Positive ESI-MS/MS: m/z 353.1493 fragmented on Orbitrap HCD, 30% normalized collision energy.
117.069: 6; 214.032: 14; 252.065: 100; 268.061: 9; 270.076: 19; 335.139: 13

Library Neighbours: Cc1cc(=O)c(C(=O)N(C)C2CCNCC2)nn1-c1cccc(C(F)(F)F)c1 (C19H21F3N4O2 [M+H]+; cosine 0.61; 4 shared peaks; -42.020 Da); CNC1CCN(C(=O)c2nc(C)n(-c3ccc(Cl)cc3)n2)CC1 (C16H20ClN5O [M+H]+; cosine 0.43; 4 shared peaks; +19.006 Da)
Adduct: [M+H]+
Candidate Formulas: C10H18F2N8O4 (+0.3 ppm), C20H20N2O4 (-0.8 ppm), C15H23F3N2O2S (-3.4 ppm), C14H29N2O2PS2 (+3.5 ppm); 38 CHNOPSFCl formulas within 5 ppm
Formula: C20H20N2O4
Fragments: 335.139 C20H19N2O3+, 270.076 C15H12NO4+, 268.061 C15H10NO4+, 252.065 C15H10NO3+
Smiles: O=C(O)c1cccc(C(=O)Nc2cccc(C(=O)N3CCCCC3)c2)c1
